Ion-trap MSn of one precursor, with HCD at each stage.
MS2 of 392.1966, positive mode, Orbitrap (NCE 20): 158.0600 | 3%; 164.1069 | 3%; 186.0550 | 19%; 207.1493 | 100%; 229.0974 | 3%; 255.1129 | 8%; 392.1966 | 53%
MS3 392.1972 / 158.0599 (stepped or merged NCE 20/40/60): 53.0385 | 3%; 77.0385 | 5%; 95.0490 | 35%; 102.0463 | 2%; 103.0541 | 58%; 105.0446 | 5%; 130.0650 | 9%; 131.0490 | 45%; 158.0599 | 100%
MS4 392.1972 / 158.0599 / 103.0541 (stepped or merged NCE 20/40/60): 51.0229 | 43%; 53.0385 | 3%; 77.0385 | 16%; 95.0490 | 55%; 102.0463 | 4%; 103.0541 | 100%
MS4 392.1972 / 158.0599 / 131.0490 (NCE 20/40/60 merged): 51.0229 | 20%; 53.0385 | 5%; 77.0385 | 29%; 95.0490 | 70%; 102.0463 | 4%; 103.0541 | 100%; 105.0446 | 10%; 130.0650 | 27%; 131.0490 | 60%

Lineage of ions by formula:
C23H26N3O3+, minus C13H18N2O2 gives C10H8NO+, minus C2HNO gives C8H7+
C23H26N3O3+, minus C13H18N2O2 gives C10H8NO+, minus CHN gives C9H7O+
Adduct: [M+H]+
Formula: C23H25N3O3
Smiles: CCOc1ccccc1N1CCN(C(=O)Cc2cc3ccccc3c(=O)[nH]2)CC1
